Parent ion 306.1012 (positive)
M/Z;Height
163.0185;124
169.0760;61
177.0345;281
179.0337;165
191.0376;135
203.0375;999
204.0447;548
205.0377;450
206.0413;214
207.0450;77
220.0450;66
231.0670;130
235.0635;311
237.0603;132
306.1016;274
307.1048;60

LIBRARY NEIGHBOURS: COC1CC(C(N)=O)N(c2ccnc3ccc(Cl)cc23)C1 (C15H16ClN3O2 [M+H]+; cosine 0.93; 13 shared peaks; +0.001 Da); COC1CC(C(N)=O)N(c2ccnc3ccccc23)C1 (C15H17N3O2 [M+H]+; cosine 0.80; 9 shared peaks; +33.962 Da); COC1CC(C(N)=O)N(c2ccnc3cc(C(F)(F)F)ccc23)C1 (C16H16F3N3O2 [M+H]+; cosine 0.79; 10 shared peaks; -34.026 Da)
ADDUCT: [M+H]+
FORMULA: C15H16ClN3O2
SMILES: COC1CC(C(N)=O)N(c2ccnc3cc(Cl)ccc23)C1
INSTRUMENT: Bruker timsTOF Pro 2
COLLISION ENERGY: 40 eV
CCS: 167.7
